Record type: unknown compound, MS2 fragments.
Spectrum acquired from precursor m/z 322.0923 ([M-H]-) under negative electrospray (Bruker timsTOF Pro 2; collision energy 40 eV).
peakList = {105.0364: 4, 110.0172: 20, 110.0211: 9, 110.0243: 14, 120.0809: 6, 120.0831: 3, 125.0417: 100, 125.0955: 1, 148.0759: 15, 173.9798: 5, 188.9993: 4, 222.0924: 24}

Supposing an [M-H]- ion, M works out to 322.0923 + 1.0073 = 323.0996 Da.
There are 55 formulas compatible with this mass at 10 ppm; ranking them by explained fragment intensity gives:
C16H18FNO3S +1.3 ppm, 100%
C12H17N7S2 +2.8 ppm, 100%
C11H19ClFN5OS +4.0 ppm, 100%
C10H19FN5O2PS +4.5 ppm, 100%
C19H17NO2S +4.9 ppm, 100%
Spectrum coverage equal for C16H18FNO3S and C12H17N7S2. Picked C16H18FNO3S, +1.3 ppm, RDBE 8.
With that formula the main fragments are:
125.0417 C7H6FO-, loss of C9H11NO2S
120.0809 C8H10N-, loss of C8H7FO3S
110.0172 C6H3FO-, loss of C10H14NO2S
Rough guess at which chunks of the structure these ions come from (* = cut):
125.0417 *c1ccc(OC)cc1F
110.0172 *Oc1ccc(*)c(F)c1
Structure: N(c1c(C)cc(C)cc1C)S(=O)(=O)c1ccc(OC)cc1F (C16H18FNO3S).
